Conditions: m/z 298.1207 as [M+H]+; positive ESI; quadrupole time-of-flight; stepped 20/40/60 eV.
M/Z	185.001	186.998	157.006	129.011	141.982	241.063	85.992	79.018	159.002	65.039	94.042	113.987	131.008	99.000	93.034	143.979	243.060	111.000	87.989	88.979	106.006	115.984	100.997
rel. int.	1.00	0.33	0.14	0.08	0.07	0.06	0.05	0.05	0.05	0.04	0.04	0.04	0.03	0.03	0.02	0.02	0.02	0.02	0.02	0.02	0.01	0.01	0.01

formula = C15H20ClNO3
fragments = 185.001 C8H6ClO3+; 157.006 C7H6ClO2+; 129.011 C6H6ClO+
rdbe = 6
smiles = COc1cc(C(=O)NC2CC2)cc(Cl)c1OCC(C)C
